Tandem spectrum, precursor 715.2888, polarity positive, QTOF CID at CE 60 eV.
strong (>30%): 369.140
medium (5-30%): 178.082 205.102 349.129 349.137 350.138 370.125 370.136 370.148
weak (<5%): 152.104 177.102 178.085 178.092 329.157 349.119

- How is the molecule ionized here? [2M+Na]+
- Top-ranked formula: C16H21F3N2O3
- Write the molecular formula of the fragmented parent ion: C32H42F6N4NaO6+
- Determine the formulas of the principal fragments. 178.085 C8H13NNaO2+
- How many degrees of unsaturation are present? 6
- Functional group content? alcohol; urea; benzene ring; piperidine; aryl fluoride
- Write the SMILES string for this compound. CC1(CO)CCN(C(=O)NCc2c(F)cccc2OC(F)F)CC1
